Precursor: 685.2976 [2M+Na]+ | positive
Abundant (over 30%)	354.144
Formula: C17H21N3O4
Precursor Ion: C34H42N6NaO8+
Fragments: 354.144 C17H21N3NaO4+
Instrument: Bruker timsTOF Pro 2
Collision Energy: 20 eV
Ccs: 280.6
